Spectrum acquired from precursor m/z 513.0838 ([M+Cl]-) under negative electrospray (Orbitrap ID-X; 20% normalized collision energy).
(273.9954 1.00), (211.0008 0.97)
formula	C19H26O12S
groups	ester, alcohol, methoxy, thioether, glycoside
smiles	COC(=O)C1=COC(OC2OC(CO)C(O)C(O)C2O)C2C(COC(=O)SC)=CC(O)C12
name	Paederosidic acid methyl ester
main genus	Paederia
